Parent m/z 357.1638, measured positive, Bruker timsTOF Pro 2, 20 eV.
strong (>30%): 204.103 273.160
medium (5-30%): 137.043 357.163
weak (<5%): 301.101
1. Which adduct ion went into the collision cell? [M+H]+
2. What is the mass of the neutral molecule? 356.1558
3. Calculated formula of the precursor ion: C20H25N2O2S+
4. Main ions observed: 273.160 C16H21N2O2+, 204.103 C12H14NO2+, 137.043 C8H9S+
5. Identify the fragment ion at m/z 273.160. C16H21N2O2+
6. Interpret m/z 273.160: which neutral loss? C4H4S
7. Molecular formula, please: C20H24N2O2S
8. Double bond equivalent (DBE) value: 10
9. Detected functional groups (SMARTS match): amide; benzene ring; pyrrolidine; thiophene
10. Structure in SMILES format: CC(C)(C)NC(=O)c1ccc(C(=O)N2CCCC2c2cccs2)cc1
